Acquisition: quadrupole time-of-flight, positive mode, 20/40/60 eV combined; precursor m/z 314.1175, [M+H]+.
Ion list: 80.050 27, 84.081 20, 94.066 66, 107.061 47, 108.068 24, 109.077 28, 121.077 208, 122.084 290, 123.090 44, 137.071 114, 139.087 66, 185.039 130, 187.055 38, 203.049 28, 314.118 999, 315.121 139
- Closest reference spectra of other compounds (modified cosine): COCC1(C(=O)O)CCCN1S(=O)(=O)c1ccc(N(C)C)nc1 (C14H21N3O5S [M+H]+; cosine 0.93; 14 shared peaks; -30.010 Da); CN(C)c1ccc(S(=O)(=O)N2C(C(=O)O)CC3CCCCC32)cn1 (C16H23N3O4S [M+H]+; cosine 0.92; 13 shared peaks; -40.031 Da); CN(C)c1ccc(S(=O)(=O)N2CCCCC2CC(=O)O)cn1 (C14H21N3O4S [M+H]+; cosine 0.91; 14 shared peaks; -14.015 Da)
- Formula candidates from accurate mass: C12H17FN5O2P (-0.5 ppm), C13H19N3O4S (+1.9 ppm), C11H21F2N3OS2 (+2.6 ppm), C11H18F3N3O2S (+9.7 ppm); 46 CHNOPSFCl formulas within 10 ppm
- Formula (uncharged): C13H19N3O4S
- Identify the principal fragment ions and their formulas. 185.039 C7H9N2O2S+; 122.084 C7H10N2+; 121.077 C7H9N2+
- What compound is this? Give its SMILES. CN(C)c1ccc(S(=O)(=O)N2CCCCC2C(=O)O)cn1
